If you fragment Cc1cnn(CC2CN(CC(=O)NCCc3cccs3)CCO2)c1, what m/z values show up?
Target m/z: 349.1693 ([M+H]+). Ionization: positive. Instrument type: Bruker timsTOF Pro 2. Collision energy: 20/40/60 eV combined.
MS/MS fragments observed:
70.0656	36	C4H8N+
95.0607	65	C5H7N2+
111.0270	112	C6H7S+
112.0765	478	C6H10NO+
121.0768	123	C7H9N2+
139.0872	209	C7H11N2O+
194.1293	524	C10H16N3O+
349.1695	999	C17H25N4O2S+
CCS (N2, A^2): 182.3
